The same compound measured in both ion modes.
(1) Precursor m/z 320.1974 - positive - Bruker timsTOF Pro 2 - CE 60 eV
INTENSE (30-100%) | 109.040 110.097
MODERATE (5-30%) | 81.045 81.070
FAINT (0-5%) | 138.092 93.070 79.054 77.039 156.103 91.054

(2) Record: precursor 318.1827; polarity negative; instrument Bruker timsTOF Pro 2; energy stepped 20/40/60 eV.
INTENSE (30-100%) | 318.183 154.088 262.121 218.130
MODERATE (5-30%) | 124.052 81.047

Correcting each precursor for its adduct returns 319.1901 from 320.1974 as [M+H]+, 319.1900 from 318.1827 as [M-H]-.
Predicted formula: C17H25N3O3. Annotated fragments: from the [M+H]+ precursor, 138.092 C8H12NO+, 110.097 C7H12N+, 109.040 C5H5N2O+, 81.070 C6H9+, 81.045 C4H5N2+. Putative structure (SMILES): Cc1nc(C(=O)N2CC3CCCC3(C(=O)OC(C)(C)C)C2)c[nH]1.
